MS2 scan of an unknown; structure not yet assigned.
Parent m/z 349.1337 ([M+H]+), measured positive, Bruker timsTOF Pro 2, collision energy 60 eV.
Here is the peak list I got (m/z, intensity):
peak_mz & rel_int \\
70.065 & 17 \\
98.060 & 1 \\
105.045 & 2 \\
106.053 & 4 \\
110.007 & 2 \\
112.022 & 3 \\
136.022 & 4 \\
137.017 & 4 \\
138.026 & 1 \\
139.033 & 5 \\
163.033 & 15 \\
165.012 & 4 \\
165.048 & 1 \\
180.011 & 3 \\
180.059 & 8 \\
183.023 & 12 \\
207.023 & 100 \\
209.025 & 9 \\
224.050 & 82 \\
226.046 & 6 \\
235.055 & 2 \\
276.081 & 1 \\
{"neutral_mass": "348.1256", "precursor_ion": "C16H21N4O3S+", "fragments": "224.050 C9H10N3O2S+; 207.023 C9H7N2O2S+; 180.059 C8H10N3S+; 163.033 C8H7N2S+; 70.065 C4H8N+", "formula": "C16H20N4O3S", "rdbe": "9", "groups": "ester, lactam, aniline nitrogen, thiophene, pyrimidine", "smiles": "CCOC(=O)c1sc2nc(C)nc(NC3CCCNC3=O)c2c1C", "name": "ethyl 2,5-dimethyl-4-[(2-oxopiperidin-3-yl)amino]thieno[2,3-d]pyrimidine-6-carboxylate"}
